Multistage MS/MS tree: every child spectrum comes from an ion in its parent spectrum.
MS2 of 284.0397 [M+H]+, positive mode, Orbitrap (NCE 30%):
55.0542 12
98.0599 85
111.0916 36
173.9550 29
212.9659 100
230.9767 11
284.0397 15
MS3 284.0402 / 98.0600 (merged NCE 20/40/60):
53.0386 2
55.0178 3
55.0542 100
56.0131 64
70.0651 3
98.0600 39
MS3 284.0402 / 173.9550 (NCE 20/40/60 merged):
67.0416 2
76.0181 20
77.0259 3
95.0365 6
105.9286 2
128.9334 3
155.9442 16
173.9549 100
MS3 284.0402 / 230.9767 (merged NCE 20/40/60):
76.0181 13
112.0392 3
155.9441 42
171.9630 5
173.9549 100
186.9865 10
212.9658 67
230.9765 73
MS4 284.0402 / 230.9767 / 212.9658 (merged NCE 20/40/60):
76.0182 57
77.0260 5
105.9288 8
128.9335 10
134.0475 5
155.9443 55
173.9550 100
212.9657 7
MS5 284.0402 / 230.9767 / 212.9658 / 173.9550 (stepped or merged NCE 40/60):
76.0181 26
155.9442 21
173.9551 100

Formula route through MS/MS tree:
C11H15BrN3O+, minus C6H7BrN2 gives C5H8NO+
{"formula": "C11H14BrN3O", "smiles": "CN(C(=O)N1CCCC1)c1ccc(Br)cn1"}
